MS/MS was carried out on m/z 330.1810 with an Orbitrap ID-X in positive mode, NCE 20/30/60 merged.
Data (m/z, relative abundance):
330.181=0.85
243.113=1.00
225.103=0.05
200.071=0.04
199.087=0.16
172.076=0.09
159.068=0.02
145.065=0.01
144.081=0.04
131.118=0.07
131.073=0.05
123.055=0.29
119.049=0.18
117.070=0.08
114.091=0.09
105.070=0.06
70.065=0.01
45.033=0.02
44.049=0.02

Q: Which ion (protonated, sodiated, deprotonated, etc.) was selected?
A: [M+H]+
Q: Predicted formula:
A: C18H23N3O3
Q: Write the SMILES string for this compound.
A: Cc1ccc(-c2cc(CC(=O)NCCN3CCOCC3)no2)cc1
